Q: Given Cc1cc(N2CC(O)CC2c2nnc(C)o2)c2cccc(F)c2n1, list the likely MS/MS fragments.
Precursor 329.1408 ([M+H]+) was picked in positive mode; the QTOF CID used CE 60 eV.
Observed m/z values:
m_z=161.064 abundance=100 ann=C10H8FN+
m_z=189.083 abundance=93 ann=C11H10FN2+
m_z=201.082 abundance=42 ann=C12H10FN2+
m_z=227.098 abundance=32 ann=C14H12FN2+
m_z=188.083 abundance=25
m_z=215.098 abundance=25 ann=C13H12FN2+
m_z=176.080 abundance=24
m_z=175.077 abundance=21
m_z=203.062 abundance=21 ann=C11H8FN2O+
m_z=200.079 abundance=16
m_z=140.050 abundance=13 ann=C10H6N+
m_z=177.083 abundance=13 ann=C10H10FN2+
m_z=186.066 abundance=11
m_z=128.052 abundance=10
m_z=207.092 abundance=9 ann=C14H11N2+
m_z=169.077 abundance=9 ann=C11H9N2+
